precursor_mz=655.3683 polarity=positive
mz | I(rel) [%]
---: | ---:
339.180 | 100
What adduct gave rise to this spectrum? [2M+Na]+. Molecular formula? C17H24N4O2. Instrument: Bruker timsTOF Pro 2. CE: 20 eV. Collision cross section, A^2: 253.0.
